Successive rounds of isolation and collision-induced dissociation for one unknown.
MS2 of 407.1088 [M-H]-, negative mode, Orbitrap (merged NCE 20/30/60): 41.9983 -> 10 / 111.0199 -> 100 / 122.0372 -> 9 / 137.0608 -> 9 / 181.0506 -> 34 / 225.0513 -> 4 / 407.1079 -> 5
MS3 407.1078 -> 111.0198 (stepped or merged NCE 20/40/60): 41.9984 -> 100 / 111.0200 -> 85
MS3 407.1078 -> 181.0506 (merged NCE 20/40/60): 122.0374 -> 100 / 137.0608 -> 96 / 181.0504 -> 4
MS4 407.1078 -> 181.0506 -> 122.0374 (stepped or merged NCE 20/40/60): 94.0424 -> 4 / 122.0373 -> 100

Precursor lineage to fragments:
C18H19N2O9- -(C14H16O7)-> C4H3N2O2-
C18H19N2O9- -(C9H10N2O5)-> C9H9O4- -(C2H3O2)-> C7H6O2-
{"formula": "C18H20N2O9", "class": "Nucleosides, nucleotides, and analogues / Pyrimidine nucleosides", "np_class": "Carbohydrates / Nucleosides", "name": "Kipukasin I", "smiles": "C(=O)(OC1C(CO)OC(n2ccc(=O)[nH]c2=O)C1O)c1c(C)cc(O)cc1OC"}
